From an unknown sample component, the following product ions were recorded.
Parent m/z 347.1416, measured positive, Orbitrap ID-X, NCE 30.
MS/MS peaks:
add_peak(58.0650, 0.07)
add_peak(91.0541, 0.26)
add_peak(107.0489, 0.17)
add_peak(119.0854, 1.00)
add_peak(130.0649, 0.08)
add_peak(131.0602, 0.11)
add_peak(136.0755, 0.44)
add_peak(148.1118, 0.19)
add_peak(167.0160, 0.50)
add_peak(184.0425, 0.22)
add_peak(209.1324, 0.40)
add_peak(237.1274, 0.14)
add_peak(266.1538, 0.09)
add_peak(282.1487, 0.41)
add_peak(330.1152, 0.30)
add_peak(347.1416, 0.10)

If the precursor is [M+H]+, then M = 347.1416 - 1.0073 = 346.1343 Da.
Neutral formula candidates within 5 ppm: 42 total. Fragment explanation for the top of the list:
C12H23N6O2PS +0.7 ppm, 85%
C11H19FN8O2S +2.2 ppm, 88%
C18H22N2O3S -2.3 ppm, 100%
C16H16F2N6O -3.0 ppm, 89%
The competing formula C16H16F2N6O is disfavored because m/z 266.1538, explained by C18H22N2O3S as C18H20NO+, is not a subformula ion of it.
Assigned: C18H22N2O3S; ppm error -2.3; rings + double bonds 9.
Taking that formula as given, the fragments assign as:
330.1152 C18H20NO3S+, loss of ammonia (H3N)
184.0425 C8H10NO2S+, loss of C10H13NO
167.0160 C8H7O2S+, loss of C10H16N2O
148.1118 C10H14N+, loss of C8H9NO3S
136.0755 C8H10NO+, loss of C10H13NO2S
119.0854 C9H11+, loss of C9H12N2O3S
91.0541 C7H7+, loss of C11H16N2O3S; benzyl/tropylium
Fragment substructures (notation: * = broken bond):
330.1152 *S(=O)(=O)c1ccc(CCNC(=O)C(CC)c2ccccc2)cc1
184.0425 *CCc1ccc(S(N)(=O)=O)cc1
167.0160 *CCc1ccc(S(*)(=O)=O)cc1
136.0755 *NC(=O)C(*)c1ccccc1
What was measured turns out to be CCC(C(=O)NCCc1ccc(S(N)(=O)=O)cc1)c1ccccc1, i.e. C18H22N2O3S.
